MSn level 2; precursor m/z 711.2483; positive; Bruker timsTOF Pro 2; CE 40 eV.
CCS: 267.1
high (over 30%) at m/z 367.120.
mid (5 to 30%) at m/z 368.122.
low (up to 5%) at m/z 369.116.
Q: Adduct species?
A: [2M+Na]+
Q: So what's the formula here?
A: C19H21ClN2O2
